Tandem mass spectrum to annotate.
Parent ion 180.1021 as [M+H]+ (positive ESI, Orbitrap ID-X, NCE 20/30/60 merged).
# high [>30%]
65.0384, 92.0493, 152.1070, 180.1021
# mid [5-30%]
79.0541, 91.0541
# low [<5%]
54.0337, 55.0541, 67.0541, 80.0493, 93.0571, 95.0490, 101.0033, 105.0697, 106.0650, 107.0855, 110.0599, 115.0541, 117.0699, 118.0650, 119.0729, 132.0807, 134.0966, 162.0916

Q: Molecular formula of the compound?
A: C10H13NO2
Q: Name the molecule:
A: fusaric acid
Q: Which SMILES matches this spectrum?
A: CCCCc1ccc(C(=O)O)nc1
Q: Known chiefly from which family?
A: Nectriaceae
